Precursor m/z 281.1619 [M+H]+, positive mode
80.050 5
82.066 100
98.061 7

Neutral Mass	280.1535
Formula	C13H20N4O3
Fragments	98.061 C5H8NO+, 82.066 C5H8N+, 80.050 C5H6N+
Groups	amide, alcohol, tertiary amine, pyrrolidine, pyrazole
Smiles	C1CC1NC(=O)CN1CC(O)C(Oc2cnn(C)c2)C1
Instrument	Bruker timsTOF Pro 2
Collision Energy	60 eV
